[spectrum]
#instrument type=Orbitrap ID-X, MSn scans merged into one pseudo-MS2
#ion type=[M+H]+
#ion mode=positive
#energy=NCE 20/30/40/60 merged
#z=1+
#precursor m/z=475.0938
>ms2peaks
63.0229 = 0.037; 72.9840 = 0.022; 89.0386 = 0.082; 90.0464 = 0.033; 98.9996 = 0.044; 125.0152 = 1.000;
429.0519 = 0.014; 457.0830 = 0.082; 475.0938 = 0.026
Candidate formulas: C18H20F5O7P (-0.3 ppm), C22H20Cl2N4O4 (+0.8 ppm), C18H20F6N2O2S2 (-1.1 ppm), C12H20ClF5N6O4S (-2.2 ppm), C13H25ClF2N2O10S (-4.5 ppm); 239 CHNOPSFCl formulas within 5 ppm
Elemental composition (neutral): C22H20Cl2N4O4
Proposed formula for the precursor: C22H21Cl2N4O4+
Fragment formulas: 457.0830 C22H19Cl2N4O3+; 125.0152 C7H6Cl+; 89.0386 C7H5+
Neutral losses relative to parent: H2O (water) to 457.0830
What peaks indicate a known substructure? 125.0152 = chlorobenzyl
Proposed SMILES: Cn1c(=O)n(CCCO)c(=O)c2c1nc(Oc1cccc(Cl)c1)n2Cc1ccc(Cl)cc1
